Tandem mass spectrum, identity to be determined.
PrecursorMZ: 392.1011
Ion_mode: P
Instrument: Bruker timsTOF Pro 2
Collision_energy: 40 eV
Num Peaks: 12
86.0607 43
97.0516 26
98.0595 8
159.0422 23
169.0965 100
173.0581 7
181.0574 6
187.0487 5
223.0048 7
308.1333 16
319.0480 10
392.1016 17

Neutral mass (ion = [M+H]+): 392.1011 - 1.0073 = 391.0938 Da.
Of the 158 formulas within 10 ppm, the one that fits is C14H16F3N5O3S (+3.1 ppm, RDBE 8).
MS2 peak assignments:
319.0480 C11H10F3N4O2S+, loss of C3H7NO
223.0048 C8H6F3O2S+, loss of C6H11N5O
159.0422 C8H6F3+, loss of C6H11N5O3S
86.0607 C4H8NO+, loss of C10H9F3N4O2S
Fragmentation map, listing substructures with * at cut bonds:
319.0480 *Cn1cnc(NS(=O)(=O)c2ccc(C(F)(F)F)cc2C)n1
223.0048 *S(=O)(=O)c1ccc(C(F)(F)F)cc1C
159.0422 *c1ccc(C(F)(F)F)cc1C
86.0607 *CC(=O)N(C)C
Correct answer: Cc1cc(C(F)(F)F)ccc1S(=O)(=O)Nc1ncn(CC(=O)N(C)C)n1 with formula C14H16F3N5O3S
